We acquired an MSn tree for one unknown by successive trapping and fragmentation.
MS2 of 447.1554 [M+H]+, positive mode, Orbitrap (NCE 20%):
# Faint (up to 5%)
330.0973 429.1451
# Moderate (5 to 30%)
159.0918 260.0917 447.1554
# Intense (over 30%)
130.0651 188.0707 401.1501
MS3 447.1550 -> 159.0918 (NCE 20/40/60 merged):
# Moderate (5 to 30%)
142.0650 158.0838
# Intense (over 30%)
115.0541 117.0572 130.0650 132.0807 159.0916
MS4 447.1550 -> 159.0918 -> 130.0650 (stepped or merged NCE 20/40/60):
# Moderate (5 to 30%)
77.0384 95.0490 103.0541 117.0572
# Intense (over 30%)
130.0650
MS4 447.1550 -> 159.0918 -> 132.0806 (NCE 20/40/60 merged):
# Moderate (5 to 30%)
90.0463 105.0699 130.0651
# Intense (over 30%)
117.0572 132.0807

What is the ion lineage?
C25H23N2O6+ -(C15H12O6)-> C10H11N2+ -(CH3N)-> C9H8N+
C25H23N2O6+ -(C15H12O6)-> C10H11N2+ -(CHN)-> C9H10N+
{"formula": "C25H22N2O6", "class": "Amino acids, peptides, and analogues", "smiles": "O=C(COc1ccc2c3c(c(=O)oc2c1)CCC3)NC(Cc1c[nH]c2ccccc12)C(=O)O"}
